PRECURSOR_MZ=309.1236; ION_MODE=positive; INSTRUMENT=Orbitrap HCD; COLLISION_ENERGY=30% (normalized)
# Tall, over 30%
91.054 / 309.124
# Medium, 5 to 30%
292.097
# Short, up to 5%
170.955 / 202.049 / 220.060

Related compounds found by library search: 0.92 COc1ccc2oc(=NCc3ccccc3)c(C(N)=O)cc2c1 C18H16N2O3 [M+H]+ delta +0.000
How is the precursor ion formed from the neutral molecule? [M+H]+
Formula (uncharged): C18H16N2O3
Fragment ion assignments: 292.097 C18H14NO3+, 91.054 C7H7+
What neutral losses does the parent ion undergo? H3N (ammonia) to 292.097
Contained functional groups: amide, methoxy, benzene ring
Structure, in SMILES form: COc1cccc2cc(C(N)=O)c(=NCc3ccccc3)oc12
